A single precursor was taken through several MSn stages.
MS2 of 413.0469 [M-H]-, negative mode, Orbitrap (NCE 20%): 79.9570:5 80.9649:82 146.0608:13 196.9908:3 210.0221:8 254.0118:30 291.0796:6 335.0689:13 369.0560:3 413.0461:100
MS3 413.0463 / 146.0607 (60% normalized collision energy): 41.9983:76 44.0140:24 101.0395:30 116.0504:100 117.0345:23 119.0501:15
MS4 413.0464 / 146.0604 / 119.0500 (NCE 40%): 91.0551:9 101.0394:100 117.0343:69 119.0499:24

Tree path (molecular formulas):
C16H17N2O7S2-, minus C7H9NO6S2 gives C9H8NO-, minus CHN gives C8H7O-
{"formula": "C16H18N2O7S2", "class": "Amino acids, peptides, and analogues", "name": "Sulbenicillin", "smiles": "CC1(C)SC2C(NC(=O)C(c3ccccc3)S(=O)(=O)O)C(=O)N2C1C(=O)O"}
